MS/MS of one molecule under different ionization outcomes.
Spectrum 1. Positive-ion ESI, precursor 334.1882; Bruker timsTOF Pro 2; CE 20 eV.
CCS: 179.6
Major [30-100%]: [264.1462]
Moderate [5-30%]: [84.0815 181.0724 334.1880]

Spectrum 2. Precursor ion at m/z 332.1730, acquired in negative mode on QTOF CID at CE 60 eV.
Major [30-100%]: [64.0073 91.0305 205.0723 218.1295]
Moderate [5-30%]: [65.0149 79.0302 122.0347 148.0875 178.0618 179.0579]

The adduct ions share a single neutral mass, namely 333.1809 from 334.1882 as [M+H]+; 333.1803 from 332.1730 as [M-H]-.
Question: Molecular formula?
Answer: C16H23N5O3
Question: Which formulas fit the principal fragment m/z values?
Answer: from the [M+H]+ precursor, 264.1462 C12H18N5O2+; 181.0724 C7H9N4O2+; 84.0815 C5H10N+
Question: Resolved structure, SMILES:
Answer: CC(C)C(=O)N1CCC(Nc2c(C#N)c(=O)n(C)c(=O)n2C)CC1
